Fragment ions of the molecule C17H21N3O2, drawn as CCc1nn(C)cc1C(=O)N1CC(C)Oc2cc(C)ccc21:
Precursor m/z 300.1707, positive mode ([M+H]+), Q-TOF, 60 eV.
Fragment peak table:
77.0398 344 C6H5+
82.0301 651 C4H4NO+
107.0502 392 C7H7O+
109.0771 746 C6H9N2+
134.0609 999 C8H8NO+
137.0717 796 C7H9N2O+
146.0610 424 C9H8NO+
147.0683 627 C9H9NO+
CCS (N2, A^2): 174.7
